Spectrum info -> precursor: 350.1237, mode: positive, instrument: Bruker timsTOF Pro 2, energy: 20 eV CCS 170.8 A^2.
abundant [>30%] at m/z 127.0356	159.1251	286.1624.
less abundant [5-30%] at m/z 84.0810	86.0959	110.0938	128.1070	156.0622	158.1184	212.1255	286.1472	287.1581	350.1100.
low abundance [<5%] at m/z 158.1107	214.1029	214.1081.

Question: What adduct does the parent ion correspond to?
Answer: [M+H]+
Question: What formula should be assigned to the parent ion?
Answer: C15H22F2NO4S+
Question: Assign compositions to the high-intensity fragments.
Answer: 159.1251 C8H17NO2+; 158.1184 C8H16NO2+; 128.1070 C7H14NO+; 127.0356 C7H5F2+; 86.0959 C5H12N+; 84.0810 C5H10N+
Question: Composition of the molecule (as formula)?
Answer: C15H21F2NO4S
Question: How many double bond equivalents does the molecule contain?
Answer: 5
Question: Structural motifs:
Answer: methoxy, sulfonamide, benzene ring, morpholine, aryl fluoride
Question: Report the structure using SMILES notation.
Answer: COCC1CN(S(=O)(=O)Cc2c(F)cccc2F)CC(C)(C)O1
